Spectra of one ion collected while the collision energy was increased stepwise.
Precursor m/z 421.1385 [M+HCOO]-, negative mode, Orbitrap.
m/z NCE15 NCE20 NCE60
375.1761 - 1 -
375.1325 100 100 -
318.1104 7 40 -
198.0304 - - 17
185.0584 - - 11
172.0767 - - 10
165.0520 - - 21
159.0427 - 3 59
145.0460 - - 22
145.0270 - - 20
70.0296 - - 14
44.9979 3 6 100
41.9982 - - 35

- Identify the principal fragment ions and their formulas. 375.1325 C20H18F3N2O2-, 198.0304 C10H5F3O-, 185.0584 C10H8F3-, 165.0520 C10H7F2-, 159.0427 C8H6F3-, 145.0460 C10H6F-, 145.0270 C7H4F3-, 70.0296 C3H4NO-
- Give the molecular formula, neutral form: C20H19F3N2O2
- Write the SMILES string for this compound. c1ccccc1C(NC(=O)C1CC1c1ccc(C(F)(F)F)cc1)C(=O)NC
